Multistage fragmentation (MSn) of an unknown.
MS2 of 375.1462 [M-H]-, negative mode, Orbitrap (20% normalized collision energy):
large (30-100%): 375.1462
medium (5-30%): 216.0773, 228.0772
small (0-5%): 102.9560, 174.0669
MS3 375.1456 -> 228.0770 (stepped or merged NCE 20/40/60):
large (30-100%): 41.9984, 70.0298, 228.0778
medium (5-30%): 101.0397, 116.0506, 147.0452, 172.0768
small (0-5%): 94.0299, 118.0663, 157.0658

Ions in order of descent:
C21H19N4O3- -(C9H9NO)-> C12H10N3O2-
{"formula": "C21H20N4O3", "smiles": "O=C(CCC1Cc2ccccc2NC1=O)Nc1c(-c2ccccc2)[nH][nH]c1=O"}
